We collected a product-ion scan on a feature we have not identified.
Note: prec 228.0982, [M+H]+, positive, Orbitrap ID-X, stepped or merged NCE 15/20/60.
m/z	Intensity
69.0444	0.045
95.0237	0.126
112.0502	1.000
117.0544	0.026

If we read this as [M+H]+, the neutral should be 228.0982 - 1.0073 = 227.0909 Da.
My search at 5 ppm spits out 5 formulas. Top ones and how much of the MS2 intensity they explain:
C9H13N3O4 +1.4 ppm, 100%
C7H15F2N3OS +2.4 ppm, 4%
C10H9N7 -4.5 ppm, 4%
For C9H13N3O4, m/z 112.0502 corresponds to C4H6N3O+; C10H9N7 offers no such fragment.
Final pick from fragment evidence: C9H13N3O4, at +1.4 ppm, RDBE 5.
Which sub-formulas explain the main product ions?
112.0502 C4H6N3O+, loss of C5H8O3
95.0237 C4H3N2O+, loss of C5H11NO3
69.0444 C3H5N2+, loss of C6H9NO4
Taken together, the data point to Nc1ccn(C2CC(O)C(CO)O2)c(=O)n1 (C9H13N3O4).
Chemical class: Pyrimidine nucleosides / Pyrimidine 2-deoxyribonucleosides
